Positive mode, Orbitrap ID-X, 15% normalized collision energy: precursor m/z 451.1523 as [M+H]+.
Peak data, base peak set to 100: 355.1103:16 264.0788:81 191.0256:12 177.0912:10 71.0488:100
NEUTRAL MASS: 450.1445
FORMULA: C23H27ClO7
FRAGMENTS: 355.1103 C21H20ClO3+; 264.0788 C17H12O3+; 191.0256 C11H8ClO+; 177.0912 C11H13O2+; 71.0488 C4H7O+
RDBE: 10
GROUPS: alcohol, benzene ring, aryl chloride
SMILES: OCC1OC(c2ccc(Cl)c(Cc3ccc(OC4CCOC4)cc3)c2)C(O)C(O)C1O
NAME: Empagliflozin
